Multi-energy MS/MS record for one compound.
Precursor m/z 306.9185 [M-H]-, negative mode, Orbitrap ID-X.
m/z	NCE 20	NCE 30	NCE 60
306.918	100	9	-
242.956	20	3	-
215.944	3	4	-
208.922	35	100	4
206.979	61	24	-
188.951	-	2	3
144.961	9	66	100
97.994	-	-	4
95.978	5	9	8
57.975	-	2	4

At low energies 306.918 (C9H5Cl2N2O2S2-) dominates the spectrum; 144.961 (C6H3Cl2-) does so at high energies.
FRAGMENTS: 208.922 C6H3Cl2O2S-; 144.961 C6H3Cl2-
FORMULA: C9H6Cl2N2O2S2
SMILES: O=S(=O)(Nc1nccs1)c1cc(Cl)ccc1Cl
